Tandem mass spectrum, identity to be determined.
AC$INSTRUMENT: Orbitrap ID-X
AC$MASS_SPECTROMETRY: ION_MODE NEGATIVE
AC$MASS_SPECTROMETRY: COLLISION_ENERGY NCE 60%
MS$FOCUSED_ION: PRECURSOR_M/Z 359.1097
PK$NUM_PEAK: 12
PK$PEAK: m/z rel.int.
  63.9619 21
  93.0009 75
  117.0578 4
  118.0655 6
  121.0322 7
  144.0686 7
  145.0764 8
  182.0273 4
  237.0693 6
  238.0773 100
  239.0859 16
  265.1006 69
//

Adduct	[M-H]-
Formula	C15H24N2O4S2
Smiles	O=S(=O)(CC(C)C)Nc1ccc2c(c1)CN(S(=O)(=O)CC)CC2
